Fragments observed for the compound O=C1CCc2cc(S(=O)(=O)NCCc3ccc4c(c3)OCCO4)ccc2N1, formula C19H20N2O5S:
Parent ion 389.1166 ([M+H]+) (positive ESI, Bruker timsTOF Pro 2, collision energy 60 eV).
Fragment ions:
	91.055 [1.00] "C7H7+"
	107.049 [0.15] "C7H7O+"
	117.058 [0.11] "C8H7N+"
	118.066 [0.24] "C8H8N+"
	119.050 [0.21] "C8H7O+"
	120.057 [0.12] "C8H8O+"
	134.061 [0.14] "C8H8NO+"
	146.061 [0.16] "C9H8NO+"
	147.069 [0.17] "C9H9NO+"
	150.068 [0.08] "C9H10O2+"
	162.055 [0.13] "C9H8NO2+"
	163.076 [0.45] "C10H11O2+"
Collision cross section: 185.5
